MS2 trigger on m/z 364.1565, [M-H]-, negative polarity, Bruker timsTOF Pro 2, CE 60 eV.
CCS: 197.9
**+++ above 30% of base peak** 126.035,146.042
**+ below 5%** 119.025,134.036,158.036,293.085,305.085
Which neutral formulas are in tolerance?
C15H29ClN3O3P (+0.7 ppm), C22H23NO4 (+2.9 ppm), C20H20FN5O (-3.9 ppm), C17H21F2N5O2 (-7.0 ppm); 64 CHNOPSFCl formulas within 10 ppm
Proposed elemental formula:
C20H20FN5O
What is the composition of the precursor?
C20H19FN5O-
Tentative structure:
CN1CCN(c2ccc(NC(=O)c3cc(F)c4ncccc4c3)cn2)CC1
Identified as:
8-fluoro-N-[6-(4-methylpiperazin-1-yl)pyridin-3-yl]quinoline-6-carboxamide
